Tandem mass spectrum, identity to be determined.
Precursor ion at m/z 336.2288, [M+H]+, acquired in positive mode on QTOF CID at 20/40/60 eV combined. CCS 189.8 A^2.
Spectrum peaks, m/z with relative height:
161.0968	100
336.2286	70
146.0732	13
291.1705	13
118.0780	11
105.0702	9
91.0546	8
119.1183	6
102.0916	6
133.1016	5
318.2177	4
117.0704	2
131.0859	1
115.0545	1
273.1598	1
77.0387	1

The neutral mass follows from [M+H]+ as 336.2288 - 1.0073 = 335.2215 Da.
Considering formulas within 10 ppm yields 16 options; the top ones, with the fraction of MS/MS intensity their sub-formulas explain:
C18H29N3O3 +1.9 ppm, 97%
C13H30ClN7O +4.4 ppm, 23%
C18H32ClF2N +7.1 ppm, 62%
C14H25N9O +9.9 ppm, 91%
Assigned: C18H29N3O3; ppm error +1.9; rings + double bonds 6.
Fragment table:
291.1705 C16H23N2O3+, loss of dimethylamine or ethylamine (C2H7N)
161.0968 C11H13O+, loss of C7H17N3O2
146.0732 C8H8N3+, loss of C10H22O3
119.1183 C5H15N2O+, loss of C13H15NO2
118.0780 C9H10+, loss of C9H20N3O3
Structure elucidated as OCC(CN(C)C)NC(=O)CNC(=O)c1ccc(C(C)(C)C)cc1; its formula is C18H29N3O3.
